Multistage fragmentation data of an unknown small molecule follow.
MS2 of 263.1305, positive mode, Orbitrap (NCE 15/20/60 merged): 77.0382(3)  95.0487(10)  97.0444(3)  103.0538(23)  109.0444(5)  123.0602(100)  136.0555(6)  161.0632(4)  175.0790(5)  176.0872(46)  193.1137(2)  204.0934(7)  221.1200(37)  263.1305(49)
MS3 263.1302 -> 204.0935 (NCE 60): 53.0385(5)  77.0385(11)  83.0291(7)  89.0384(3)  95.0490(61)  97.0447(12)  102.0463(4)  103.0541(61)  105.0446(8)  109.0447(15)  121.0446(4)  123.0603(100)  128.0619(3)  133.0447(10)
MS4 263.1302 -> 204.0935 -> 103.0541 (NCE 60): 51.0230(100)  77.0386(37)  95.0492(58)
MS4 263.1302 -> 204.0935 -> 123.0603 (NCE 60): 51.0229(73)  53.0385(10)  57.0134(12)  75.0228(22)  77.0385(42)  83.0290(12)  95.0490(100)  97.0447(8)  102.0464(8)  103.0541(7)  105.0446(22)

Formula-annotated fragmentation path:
C13H16FN4O+ -(C2H5NO)-> C11H11FN3+ -(C3H4FN3)-> C8H7+
C13H16FN4O+ -(C2H5NO)-> C11H11FN3+ -(C3H3N3)-> C8H8F+
Adduct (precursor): [M+H]+. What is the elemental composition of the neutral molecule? C13H15FN4O. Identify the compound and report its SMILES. CC(=O)NCc1cn(Cc2cc(C)ccc2F)nn1.
